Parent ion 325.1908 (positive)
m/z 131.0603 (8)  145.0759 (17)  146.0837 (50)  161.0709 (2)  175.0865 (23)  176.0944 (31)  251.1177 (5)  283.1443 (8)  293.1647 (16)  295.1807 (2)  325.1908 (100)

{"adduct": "[M+H]+", "neutral_mass": "324.1838", "formula": "C20H24N2O2", "precursor_ion": "C20H25N2O2+", "smiles": "COCn1c(COc2cc(C)ccc2C(C)C)nc2ccccc21", "instrument": "Orbitrap ID-X", "collision_energy": "NCE 20"}
